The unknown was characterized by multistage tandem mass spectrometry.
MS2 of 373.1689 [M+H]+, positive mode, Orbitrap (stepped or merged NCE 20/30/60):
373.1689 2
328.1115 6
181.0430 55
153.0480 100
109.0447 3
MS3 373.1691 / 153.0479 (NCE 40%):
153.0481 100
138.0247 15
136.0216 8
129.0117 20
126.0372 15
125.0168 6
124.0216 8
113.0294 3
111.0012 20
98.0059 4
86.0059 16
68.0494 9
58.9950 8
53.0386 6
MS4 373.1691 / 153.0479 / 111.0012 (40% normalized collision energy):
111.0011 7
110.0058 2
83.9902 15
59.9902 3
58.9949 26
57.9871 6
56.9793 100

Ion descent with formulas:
C19H25N4O2S+, minus C12H16N2O2 gives C7H9N2S+, minus C3H6 gives C4H3N2S+
Anyone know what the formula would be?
C19H24N4O2S
Q: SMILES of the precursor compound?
CN(C)C(=O)C(Cc1ccccc1)NC(=O)C1CCCN1c1nccs1
Can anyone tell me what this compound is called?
N,N-dimethyl-3-phenyl-2-{[1-(1,3-thiazol-2-yl)pyrrolidin-2-yl]formamido}propanamide
